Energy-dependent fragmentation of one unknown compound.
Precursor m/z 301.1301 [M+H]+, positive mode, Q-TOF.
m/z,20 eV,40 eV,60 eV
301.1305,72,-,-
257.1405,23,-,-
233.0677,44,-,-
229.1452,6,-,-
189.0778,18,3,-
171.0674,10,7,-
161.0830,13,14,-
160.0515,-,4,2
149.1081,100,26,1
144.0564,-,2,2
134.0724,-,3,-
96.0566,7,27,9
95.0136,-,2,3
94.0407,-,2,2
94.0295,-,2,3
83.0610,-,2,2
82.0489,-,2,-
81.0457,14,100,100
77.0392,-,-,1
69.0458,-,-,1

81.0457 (C4H5N2+) becomes the base peak at high energy, while 149.1081 (C9H13N2+) holds that role at low energy.
{"fragments": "257.1405 C14H17N4O+; 233.0677 C10H9N4O3+; 189.0778 C9H9N4O+; 171.0674 C9H7N4+; 161.0830 C8H9N4+; 149.1081 C9H13N2+; 81.0457 C4H5N2+", "formula": "C15H16N4O3", "smiles": "O=c1oc(-c2ccco2)nn1Cc1ccn(C2CCCC2)n1"}
